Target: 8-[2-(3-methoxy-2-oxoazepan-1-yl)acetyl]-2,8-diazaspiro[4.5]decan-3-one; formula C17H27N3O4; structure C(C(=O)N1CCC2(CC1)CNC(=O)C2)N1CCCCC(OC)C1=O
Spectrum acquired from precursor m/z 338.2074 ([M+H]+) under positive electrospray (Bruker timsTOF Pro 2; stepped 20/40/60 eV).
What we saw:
95.061; 4 = C5H7N2+ | 96.081; 8 = C6H10N+ | 98.097; 19 = C6H12N+ | 128.107; 45 = C7H14NO+ | 156.102; 33 = C8H14NO2+ | 184.098; 100 = C9H14NO3+
Collision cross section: 180.1
